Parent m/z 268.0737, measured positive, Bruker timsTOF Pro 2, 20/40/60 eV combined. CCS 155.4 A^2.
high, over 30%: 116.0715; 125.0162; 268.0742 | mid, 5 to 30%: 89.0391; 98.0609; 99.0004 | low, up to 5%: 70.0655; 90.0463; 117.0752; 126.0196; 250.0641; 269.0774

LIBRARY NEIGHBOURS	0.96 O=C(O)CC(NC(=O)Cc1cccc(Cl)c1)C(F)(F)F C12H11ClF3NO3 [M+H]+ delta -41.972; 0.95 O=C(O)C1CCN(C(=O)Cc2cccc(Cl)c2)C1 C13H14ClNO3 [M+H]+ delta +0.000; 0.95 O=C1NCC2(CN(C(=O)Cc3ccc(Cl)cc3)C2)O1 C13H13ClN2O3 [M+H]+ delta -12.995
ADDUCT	[M+H]+
NEUTRAL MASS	267.0662
FORMULA	C13H14ClNO3
FRAGMENTS	125.0162 C7H6Cl+; 116.0715 C5H10NO2+; 98.0609 C5H8NO+
SMILES	O=C(O)C1CCN(C(=O)Cc2ccccc2Cl)C1
